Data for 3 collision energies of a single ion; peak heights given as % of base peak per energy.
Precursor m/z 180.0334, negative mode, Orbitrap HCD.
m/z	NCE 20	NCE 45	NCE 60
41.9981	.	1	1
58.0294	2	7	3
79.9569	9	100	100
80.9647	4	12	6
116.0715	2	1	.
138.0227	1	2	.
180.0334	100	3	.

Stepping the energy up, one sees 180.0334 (C5H10NO4S-) lose its lead to 79.9569 (O3S-).
{"adduct": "[M-H]-", "formula": "C5H11NO4S", "smiles": "CC(=O)NCCCS(=O)(=O)O", "name": "Acamprosate"}
